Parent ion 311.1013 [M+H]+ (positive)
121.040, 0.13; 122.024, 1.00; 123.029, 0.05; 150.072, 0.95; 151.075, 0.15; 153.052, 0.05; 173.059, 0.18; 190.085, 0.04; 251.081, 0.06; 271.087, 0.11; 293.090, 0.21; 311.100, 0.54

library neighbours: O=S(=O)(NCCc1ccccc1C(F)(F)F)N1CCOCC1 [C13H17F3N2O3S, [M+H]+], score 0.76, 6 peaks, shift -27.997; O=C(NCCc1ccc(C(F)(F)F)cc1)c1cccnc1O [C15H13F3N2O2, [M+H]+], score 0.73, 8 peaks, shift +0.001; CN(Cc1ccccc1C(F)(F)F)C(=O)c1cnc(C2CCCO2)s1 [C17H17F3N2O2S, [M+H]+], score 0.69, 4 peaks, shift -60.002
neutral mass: 310.0929
formula: C15H13F3N2O2
fragments: 293.090 C15H12F3N2O+, 271.087 C15H12FN2O2+, 251.081 C15H11N2O2+, 122.024 C6H4NO2+, 121.040 C6H5N2O+
smiles: Oc1ncccc1C(=O)NCCc1ccccc1C(F)(F)F
instrument: Bruker timsTOF Pro 2
collision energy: 20 eV
ccs: 163.1
